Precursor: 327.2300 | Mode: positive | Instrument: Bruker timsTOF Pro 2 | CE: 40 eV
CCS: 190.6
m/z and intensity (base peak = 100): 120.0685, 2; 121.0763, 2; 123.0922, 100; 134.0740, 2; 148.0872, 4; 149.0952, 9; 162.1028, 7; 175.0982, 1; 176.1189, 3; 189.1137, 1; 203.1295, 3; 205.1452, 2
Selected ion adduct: [M+H]+. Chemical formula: C18H26N6. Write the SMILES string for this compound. c1(CN2CCN(c3ccnc(C4CC4)n3)CC2)c(C)nn(C)c1C.
